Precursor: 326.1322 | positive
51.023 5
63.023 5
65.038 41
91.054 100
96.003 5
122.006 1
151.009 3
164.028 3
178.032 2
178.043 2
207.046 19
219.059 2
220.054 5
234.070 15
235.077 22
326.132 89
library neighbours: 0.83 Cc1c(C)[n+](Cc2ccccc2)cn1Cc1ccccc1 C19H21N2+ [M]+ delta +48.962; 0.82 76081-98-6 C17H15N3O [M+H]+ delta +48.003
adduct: [M+H]+
formula: C18H19N3OS
diagnostic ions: 91.054 = benzyl/tropylium
rdbe: 11
smiles: Cn1c(NCc2ccccc2)nc2sc3c(c2c1=O)CCCC3
instrument: Orbitrap ID-X, MSn scans merged into one pseudo-MS2
collision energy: stepped or merged NCE 20/40/45/60
